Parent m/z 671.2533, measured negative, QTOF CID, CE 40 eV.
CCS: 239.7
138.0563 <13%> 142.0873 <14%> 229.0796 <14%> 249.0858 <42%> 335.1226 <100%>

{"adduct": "[2M-H]-", "formula": "C14H19F3N2O4", "fragments": "335.1226 C14H18F3N2O4-; 249.0858 C10H12F3N2O2-; 229.0796 C10H11F2N2O2-; 142.0873 C7H12NO2-; 138.0563 C7H8NO2-", "groups": "carboxylic acid, amide, lactam, trifluoromethyl", "smiles": "CC(CN(C(=O)C1CC(=O)N(CC(F)(F)F)C1)C1CC1)C(=O)O"}
